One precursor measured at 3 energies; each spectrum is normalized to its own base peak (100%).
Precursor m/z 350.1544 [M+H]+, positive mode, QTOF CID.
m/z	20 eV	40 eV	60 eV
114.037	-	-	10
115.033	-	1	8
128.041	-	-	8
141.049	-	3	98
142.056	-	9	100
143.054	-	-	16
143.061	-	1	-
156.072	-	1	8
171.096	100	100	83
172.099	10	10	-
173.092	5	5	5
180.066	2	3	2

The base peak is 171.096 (C8H15N2S+) when the collision energy is low and 142.056 (C6H10N2S+) when it is high.
Q: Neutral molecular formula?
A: C17H23N3O3S
Q: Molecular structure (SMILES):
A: CCC(C)c1csc(N(C)C(=O)c2[nH]c(C)c(C(=O)OC)c2C)n1
